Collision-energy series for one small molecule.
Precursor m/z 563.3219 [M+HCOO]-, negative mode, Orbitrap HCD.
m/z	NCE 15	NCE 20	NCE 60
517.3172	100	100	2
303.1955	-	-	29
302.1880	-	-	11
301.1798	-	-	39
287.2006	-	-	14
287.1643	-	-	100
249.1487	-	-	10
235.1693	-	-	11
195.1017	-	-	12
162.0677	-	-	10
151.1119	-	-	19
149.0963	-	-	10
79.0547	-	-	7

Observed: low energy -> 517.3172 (C30H45O7-) base peak; high energy -> 287.1643 (C18H23O3-) base peak.
- Peak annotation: 517.3172 C30H45O7-; 303.1955 C19H27O3-; 302.1880 C19H26O3-; 301.1798 C19H25O3-; 287.2006 C19H27O2-; 287.1643 C18H23O3-; 235.1693 C15H23O2-; 195.1017 C11H15O3-
- From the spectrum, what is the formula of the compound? C30H46O7
- Classification: Lipids and lipid-like molecules > Prenol lipids
- NPClassifier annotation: Terpenoids > Triterpenoids
- Predicted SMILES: CC(CC(=O)CC(C)C1CC(O)C2(C)C3=C(C(=O)CC12C)C1(C)CCC(O)C(C)(C)C1CC3O)C(=O)O
- Which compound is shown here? Ganoderic Acid C2
